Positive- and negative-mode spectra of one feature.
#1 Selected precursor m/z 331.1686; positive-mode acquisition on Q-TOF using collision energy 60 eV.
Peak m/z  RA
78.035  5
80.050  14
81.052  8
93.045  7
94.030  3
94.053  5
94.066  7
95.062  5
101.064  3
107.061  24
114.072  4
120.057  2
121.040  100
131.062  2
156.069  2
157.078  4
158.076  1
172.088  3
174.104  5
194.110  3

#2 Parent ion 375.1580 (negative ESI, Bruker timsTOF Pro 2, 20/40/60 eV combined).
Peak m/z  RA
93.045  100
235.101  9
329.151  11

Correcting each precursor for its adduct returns 330.1613 from 331.1686 as [M+H]+, 330.1598 from 375.1580 as [M+HCOO]-.
1. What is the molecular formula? C16H19FN6O
2. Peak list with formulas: from the [M+HCOO]- precursor, 329.151 C16H18FN6O-, 235.101 C11H12FN4O-, 93.045 C5H5N2-
3. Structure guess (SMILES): O=C(NCC1CC(F)CN1Cc1ncccn1)Nc1cccnc1
